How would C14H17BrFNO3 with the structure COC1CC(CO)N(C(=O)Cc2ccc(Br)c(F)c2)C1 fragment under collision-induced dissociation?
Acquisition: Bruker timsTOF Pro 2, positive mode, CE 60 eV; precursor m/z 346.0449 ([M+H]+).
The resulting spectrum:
80.0498 4
82.0659 13
100.0763 4
107.0299 13
108.0376 34
114.0919 3
186.9562 100
CCS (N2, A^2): 169.3
